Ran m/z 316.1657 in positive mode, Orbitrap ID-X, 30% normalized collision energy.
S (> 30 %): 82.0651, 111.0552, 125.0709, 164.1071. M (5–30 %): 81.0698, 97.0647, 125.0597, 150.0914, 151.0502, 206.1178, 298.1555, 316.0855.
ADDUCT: [M+H]+
FORMULA: C17H21N3O3
NAME: EiM08-38832
SMILES: COc1ncccc1NC(=O)CC1(n2cccc2)CCOCC1
